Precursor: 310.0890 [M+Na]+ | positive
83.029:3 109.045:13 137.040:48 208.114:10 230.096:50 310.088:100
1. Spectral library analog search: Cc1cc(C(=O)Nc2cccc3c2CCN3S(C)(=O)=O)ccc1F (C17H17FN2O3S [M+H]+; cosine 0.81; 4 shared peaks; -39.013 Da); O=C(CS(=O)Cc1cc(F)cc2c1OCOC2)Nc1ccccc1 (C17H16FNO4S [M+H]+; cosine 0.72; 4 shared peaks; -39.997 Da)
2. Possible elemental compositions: C13H16ClF2N3 (-1.1 ppm), C13H18FNO3S (+2.2 ppm), C11H20F3NS2 (+3.0 ppm), C8H19ClFN5OS (+5.2 ppm); 28 CHNOPSFCl formulas within 10 ppm
3. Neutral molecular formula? C13H18FNO3S
4. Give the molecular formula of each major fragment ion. 230.096 C12H14FNNaO+, 137.040 C8H6FO+, 109.045 C7H6F+
5. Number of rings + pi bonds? 5
6. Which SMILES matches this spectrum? Cc1ccc(C(=O)NCC(C)(C)S(C)(=O)=O)c(F)c1
7. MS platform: Bruker timsTOF Pro 2
8. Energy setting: 20/40/60 eV combined
9. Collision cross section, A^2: 167.9
